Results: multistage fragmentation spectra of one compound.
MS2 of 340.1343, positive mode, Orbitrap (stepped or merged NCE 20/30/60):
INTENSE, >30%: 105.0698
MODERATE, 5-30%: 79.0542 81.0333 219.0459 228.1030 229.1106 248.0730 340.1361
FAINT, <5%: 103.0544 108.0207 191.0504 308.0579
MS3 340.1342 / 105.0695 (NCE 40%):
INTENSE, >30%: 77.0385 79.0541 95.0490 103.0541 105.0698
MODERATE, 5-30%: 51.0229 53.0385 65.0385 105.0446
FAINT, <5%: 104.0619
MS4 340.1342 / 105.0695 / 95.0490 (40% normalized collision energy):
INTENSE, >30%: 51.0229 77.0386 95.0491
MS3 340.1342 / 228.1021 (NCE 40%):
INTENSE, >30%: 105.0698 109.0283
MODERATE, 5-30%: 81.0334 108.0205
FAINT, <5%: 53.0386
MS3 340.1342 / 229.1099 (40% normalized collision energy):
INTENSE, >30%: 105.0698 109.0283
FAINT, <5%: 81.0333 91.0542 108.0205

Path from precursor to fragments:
C20H19FNO3+, minus C12H10FNO3 gives C8H9+
C20H19FNO3+, minus C6H5FO gives C14H14NO2+
C20H19FNO3+, minus C6H4FO gives C14H15NO2+
Question: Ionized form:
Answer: [M+H]+
Question: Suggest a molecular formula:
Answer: C20H18FNO3
Question: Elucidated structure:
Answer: Cc1ccc(CNC(=O)c2ccc(COc3ccc(F)cc3)o2)cc1
